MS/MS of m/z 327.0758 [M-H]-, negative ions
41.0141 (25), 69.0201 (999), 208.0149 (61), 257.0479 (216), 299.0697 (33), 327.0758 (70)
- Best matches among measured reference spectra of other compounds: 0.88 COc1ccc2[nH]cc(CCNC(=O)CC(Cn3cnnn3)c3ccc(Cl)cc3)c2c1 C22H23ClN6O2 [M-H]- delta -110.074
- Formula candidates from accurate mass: C14H23Cl2FOS (0.0 ppm), C10H18F2N4O2S2 (-2.6 ppm), C15H13ClN6O (-2.6 ppm), C12H22ClFN2OS2 (-4.7 ppm), C12H13F5N2O3 (-4.7 ppm); 44 CHNOPSFCl formulas within 5 ppm
- Molecular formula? C15H13ClN6O
- Note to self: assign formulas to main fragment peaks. 257.0479 C14H10ClN2O-, 69.0201 CHN4-
- Which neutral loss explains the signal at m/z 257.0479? CH2N4
- Give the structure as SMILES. O=C(Nc1ccc(Cl)cn1)C(Cc1ccccc1)n1cnnn1
- Which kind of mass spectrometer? Orbitrap ID-X
- Which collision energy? NCE 20
